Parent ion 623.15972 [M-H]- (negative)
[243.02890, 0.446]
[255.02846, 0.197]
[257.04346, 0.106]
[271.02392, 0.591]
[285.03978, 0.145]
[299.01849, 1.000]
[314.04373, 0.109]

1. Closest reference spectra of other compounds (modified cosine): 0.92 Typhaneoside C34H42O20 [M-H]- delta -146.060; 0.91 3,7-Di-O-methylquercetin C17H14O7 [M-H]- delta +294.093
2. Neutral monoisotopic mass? 624.1690
3. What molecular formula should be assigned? C28H32O16
4. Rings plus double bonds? 13
5. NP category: Shikimates and Phenylpropanoids > Flavonoids > Flavonols
6. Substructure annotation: phenol, alcohol, methoxy, glycoside, benzene ring
7. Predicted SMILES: COc1cc(-c2oc3cc(O)cc(O)c3c(=O)c2OC2OC(CO)C(O)C(O)C2OC2OC(C)C(O)C(O)C2O)ccc1O
8. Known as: Isorhamnetin 3-neohesperidoside
9. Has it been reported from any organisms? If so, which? Calendula officinalis, Zea mays
10. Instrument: Orbitrap ID-X
11. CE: NCE 60
